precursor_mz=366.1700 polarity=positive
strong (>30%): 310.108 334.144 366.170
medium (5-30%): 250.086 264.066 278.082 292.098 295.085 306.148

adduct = [M+H-H2O]+
neutral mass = 383.1733
candidate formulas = C22H25NO5 (0.0 ppm), C18H21F4N5 (-0.1 ppm), C16H34NO3PS2 (+4.0 ppm); 33 CHNOPSFCl formulas within 5 ppm
formula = C22H25NO5
fragments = 334.144 C21H20NO3+; 310.108 C18H16NO4+; 306.148 C20H20NO2+; 292.098 C18H14NO3+; 264.066 C16H10NO3+
class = Phenylquinolines
name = peniprequinolone
smiles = COc1ccc(C2(O)c3c(ccc(CC=C(C)C)c3O)NC(=O)C2OC)cc1
instrument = Orbitrap ID-X
collision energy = NCE 20/30/60 merged
